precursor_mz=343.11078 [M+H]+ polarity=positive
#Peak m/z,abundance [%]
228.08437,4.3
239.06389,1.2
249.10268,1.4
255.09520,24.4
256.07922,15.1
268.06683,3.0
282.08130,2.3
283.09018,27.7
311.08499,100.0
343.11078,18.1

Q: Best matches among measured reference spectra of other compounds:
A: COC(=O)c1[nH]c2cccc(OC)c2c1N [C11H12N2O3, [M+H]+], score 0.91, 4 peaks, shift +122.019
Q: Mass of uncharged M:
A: 342.1038
Q: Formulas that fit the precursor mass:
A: C18H18N2O3S (-0.9 ppm), C12H21Cl2FN4O2 (+2.8 ppm), C15H19FN2O4S (-4.2 ppm); 45 CHNOPSFCl formulas within 5 ppm
Q: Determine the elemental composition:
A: C18H18N2O3S
Q: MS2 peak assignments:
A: 311.08499 C17H15N2O2S+; 283.09018 C16H15N2OS+; 255.09520 C15H15N2S+
Q: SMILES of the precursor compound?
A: COC(=O)c1sc2nc3c(c(-c4ccc(C)o4)c2c1N)CCCC3
Q: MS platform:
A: Orbitrap ID-X
Q: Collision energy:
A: 45% (normalized)
